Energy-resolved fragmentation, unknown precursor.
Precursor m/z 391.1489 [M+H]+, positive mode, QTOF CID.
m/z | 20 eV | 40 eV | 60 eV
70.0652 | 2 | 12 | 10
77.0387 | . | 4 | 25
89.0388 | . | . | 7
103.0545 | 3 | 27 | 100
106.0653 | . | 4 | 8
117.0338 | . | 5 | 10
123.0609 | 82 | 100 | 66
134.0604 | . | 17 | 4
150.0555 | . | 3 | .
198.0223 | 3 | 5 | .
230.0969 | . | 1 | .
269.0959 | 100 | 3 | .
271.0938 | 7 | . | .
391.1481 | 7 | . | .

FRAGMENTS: 134.0604 C8H8NO+; 123.0609 C8H8F+; 117.0338 C8H5O+; 103.0545 C8H7+; 77.0387 C6H5+; 70.0652 C4H8N+
FORMULA: C20H23FN2O3S
SMILES: Cc1ccc(S(=O)(=O)N2CCCC2)cc1C(=O)NC(C)c1ccc(F)cc1
